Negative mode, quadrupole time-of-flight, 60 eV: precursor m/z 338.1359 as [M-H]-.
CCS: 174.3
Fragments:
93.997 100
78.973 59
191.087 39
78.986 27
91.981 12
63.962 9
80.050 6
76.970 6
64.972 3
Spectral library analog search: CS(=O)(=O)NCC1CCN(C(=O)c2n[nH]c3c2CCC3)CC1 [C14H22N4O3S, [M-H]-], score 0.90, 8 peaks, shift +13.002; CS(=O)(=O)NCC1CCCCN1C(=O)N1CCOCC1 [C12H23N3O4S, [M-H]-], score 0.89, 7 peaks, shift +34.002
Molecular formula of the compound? C13H23F2N3O3S
Annotated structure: CS(=O)(=O)NCC1CCCCN1C(=O)N1CCC(F)(F)CC1
